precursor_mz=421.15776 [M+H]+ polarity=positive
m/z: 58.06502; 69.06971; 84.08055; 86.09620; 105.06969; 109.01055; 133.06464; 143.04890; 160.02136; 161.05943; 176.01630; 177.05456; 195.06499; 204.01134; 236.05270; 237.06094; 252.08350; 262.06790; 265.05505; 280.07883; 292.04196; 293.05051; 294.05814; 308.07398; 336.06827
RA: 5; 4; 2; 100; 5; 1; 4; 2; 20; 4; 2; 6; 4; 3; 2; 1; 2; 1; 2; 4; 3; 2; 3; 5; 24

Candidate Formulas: C24H24N2O3S (-0.7 ppm), C19H31Cl2N2O2P (+1.1 ppm), C11H29ClN8O3S2 (+2.9 ppm), C22H29O4PS (-4.6 ppm), C16H28F3O7P (-4.7 ppm); 91 CHNOPSFCl formulas within 5 ppm
Formula: C24H24N2O3S
Fragments: 336.06827 C19H14NO3S+; 308.07398 C18H14NO2S+; 161.05943 C10H9O2+; 86.09620 C5H12N+; 58.06502 C3H8N+
Class: Benzopyrans / 1-benzopyrans
Name: SZL P1-41
Smiles: CCc1cc2c(=O)c(-c3nc4ccccc4s3)coc2c(CN2CCCCC2)c1O
Instrument: Orbitrap ID-X
Collision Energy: 60% (normalized)
